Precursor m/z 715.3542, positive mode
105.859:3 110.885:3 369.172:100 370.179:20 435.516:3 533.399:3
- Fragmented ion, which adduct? [2M+Na]+
- Uncharged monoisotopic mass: 346.1827
- What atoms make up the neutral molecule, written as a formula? C18H26N4OS
- Assign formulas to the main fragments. 369.172 C18H26N4NaOS+
- Which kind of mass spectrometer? Bruker timsTOF Pro 2
- Which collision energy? 40 eV
- CCS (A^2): 259.8
